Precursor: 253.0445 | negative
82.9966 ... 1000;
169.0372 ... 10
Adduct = [M-H]-
Neutral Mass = 254.0514
Formula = C14H10N2OS
Smiles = O=C(Nc1cccc2ncccc12)c1cccs1
Instrument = Bruker timsTOF Pro 2
Collision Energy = 40 eV
Ccs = 154.7
